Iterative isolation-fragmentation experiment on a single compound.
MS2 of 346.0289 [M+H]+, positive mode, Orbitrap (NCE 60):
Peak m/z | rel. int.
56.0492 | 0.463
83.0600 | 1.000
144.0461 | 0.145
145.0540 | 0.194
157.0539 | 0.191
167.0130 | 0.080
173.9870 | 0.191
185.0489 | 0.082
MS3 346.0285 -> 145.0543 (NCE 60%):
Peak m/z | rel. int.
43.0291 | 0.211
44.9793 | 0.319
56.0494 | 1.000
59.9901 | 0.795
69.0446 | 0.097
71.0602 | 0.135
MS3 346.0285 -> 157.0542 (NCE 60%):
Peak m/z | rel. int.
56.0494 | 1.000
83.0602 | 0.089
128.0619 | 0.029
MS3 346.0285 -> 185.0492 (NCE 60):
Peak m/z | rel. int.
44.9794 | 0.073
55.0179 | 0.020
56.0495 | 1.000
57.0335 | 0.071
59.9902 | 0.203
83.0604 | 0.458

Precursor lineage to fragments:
C12H14Cl2N5OS+ -(C8H5Cl2NO)-> C4H9N4S+
C12H14Cl2N5OS+ -(C7H5Cl2NO)-> C5H9N4S+
C12H14Cl2N5OS+ -(C6H5Cl2N)-> C6H9N4OS+
State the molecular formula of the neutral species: C12H13Cl2N5OS. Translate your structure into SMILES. CCc1nnc(SCC(=O)Nc2cc(Cl)cc(Cl)c2)n1N.
